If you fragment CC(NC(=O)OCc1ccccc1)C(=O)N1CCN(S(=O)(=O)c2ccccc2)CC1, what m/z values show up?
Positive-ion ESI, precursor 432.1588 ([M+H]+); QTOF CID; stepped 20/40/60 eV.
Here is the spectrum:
strong (>30%): 91.0548
medium (5-30%): 134.0972 227.0851 388.1690
weak (<5%): 225.0701 317.1318 324.1012
Ion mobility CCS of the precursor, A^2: 200.2
